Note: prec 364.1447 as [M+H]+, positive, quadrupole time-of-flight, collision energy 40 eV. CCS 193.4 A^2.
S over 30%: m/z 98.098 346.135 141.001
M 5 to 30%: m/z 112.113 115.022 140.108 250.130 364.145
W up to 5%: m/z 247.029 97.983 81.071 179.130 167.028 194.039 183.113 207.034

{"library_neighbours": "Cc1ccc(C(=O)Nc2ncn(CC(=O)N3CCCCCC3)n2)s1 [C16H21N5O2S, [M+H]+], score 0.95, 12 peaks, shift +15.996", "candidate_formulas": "C16H21N5O3S (+2.5 ppm), C12H23F2NO9 (+9.2 ppm), C11H26ClN3O8 (-9.4 ppm); 85 CHNOPSFCl formulas within 10 ppm", "formula": "C16H21N5O3S", "fragments": "346.135 C16H20N5O2S+; 250.130 C11H16N5O2+; 247.029 C10H7N4O2S+; 141.001 C6H5O2S+; 140.108 C8H14NO+; 115.022 C5H7OS+; 112.113 C7H14N+; 98.098 C6H12N+", "neutral_losses": "H2O (water) to 346.135", "groups": "amide, methoxy, thiophene", "smiles": "c1nc(NC(=O)c2cc(OC)cs2)nn1CC(=O)N1CCCCCC1"}
